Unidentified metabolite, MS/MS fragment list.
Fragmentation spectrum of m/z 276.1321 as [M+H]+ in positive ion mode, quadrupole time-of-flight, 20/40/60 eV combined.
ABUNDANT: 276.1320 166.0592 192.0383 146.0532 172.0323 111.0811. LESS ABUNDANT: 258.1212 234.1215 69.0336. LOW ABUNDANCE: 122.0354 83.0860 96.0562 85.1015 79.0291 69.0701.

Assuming [M+H]+, subtracting the adduct gives 276.1321 - 1.0073 = 275.1248 Da for the neutral.
Formula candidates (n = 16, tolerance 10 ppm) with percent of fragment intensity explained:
C12H16F3N3O +1.0 ppm, 100%
C10H13N9O +1.9 ppm, 86%
C15H15F2N3 +5.2 ppm, 92%
m/z 258.1212 fits C12H16F3N3O (as C12H15F3N3+) and rules out C15H15F2N3.
Note: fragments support C12H16F3N3O best. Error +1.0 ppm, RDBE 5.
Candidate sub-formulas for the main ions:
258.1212 C12H15F3N3+, loss of water (H2O)
234.1215 C10H15F3N3+, loss of C2H2O
192.0383 C6H5F3N3O+, loss of C6H12
172.0323 C6H4F2N3O+, loss of C6H13F
166.0592 C5H7F3N3+, loss of C7H10O
111.0811 C7H11O+, loss of C5H6F3N3
69.0336 C4H5O+, loss of C8H12F3N3
Hit: 3-cyclopropyl-N-[4-methyl-3-(trifluoromethyl)-1H-pyrazol-5-yl]butanamide, C12H16F3N3O, Cc1c(C(F)(F)F)n[nH]c1NC(=O)CC(C)C1CC1
